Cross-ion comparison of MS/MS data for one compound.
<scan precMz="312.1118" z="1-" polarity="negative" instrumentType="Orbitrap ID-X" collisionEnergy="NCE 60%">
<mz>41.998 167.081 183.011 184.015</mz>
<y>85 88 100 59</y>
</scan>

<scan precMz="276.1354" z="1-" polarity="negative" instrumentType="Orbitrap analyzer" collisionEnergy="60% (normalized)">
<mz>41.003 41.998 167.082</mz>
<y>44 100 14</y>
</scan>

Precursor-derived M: 277.1424 from 312.1118 as [M+Cl]-, 277.1427 from 276.1354 as [M-H]-.
1. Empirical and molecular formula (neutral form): C14H19N3O3
2. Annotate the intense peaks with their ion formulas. from the [M-H]- precursor, 167.082 C8H11N2O2-; 41.998 CNO-; 41.003 C2HO-
3. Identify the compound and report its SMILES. NC(=O)C1(NC(=O)c2cc(C3CC3)no2)CCCCC1
